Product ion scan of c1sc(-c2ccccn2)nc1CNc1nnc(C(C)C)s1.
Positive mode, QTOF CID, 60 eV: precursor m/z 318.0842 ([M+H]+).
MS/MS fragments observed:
DOMINANT, >30%: [70.995; 105.045]
INTERMEDIATE, 5-30%: [78.034 [C5H4N+]; 131.061; 175.033 [C9H7N2S+]]
MINOR, <5%: [104.049]
